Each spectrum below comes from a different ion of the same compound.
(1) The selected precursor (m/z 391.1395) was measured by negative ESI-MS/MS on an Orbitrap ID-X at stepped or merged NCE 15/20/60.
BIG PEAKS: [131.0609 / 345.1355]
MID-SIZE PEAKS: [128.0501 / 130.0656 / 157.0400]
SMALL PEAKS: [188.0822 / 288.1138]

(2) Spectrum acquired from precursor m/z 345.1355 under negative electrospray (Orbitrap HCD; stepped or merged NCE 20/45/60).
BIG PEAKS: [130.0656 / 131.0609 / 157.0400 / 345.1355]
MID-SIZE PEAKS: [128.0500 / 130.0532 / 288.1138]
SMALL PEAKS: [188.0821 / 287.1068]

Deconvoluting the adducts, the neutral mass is 346.1413 from 391.1395 as [M+HCOO]-, 346.1428 from 345.1355 as [M-H]-.
Anyone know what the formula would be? C20H18N4O2. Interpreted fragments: from the [M+HCOO]- precursor, 345.1355 C20H17N4O2-, 157.0400 C9H5N2O-, 131.0609 C8H7N2-, 130.0656 C9H8N-, 128.0501 C9H6N-. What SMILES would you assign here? O=C(Cc1c[nH]c2ccccc12)Nc1ccc2[nH]c(C(=O)NC)cc2c1.
